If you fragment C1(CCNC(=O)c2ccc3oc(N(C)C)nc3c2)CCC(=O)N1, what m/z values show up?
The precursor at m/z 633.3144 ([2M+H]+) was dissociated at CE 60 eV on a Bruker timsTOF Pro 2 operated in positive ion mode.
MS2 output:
189.0661 100 C10H9N2O2+
161.0719 8 C9H9N2O+
299.1518 6 C16H19N4O2+
